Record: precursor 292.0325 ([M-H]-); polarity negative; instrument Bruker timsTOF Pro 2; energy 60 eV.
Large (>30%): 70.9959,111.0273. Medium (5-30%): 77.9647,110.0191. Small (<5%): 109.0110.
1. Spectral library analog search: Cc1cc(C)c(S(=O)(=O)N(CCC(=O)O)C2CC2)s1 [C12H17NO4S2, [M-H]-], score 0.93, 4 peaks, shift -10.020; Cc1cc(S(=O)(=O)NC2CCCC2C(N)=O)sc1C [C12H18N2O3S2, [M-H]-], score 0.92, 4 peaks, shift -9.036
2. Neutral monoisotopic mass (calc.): 293.0392
3. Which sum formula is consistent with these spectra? C10H15NO5S2
4. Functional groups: carboxylic acid, methoxy, sulfonamide, thiophene
5. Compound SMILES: COCC(NS(=O)(=O)c1sc(C)cc1C)C(=O)O
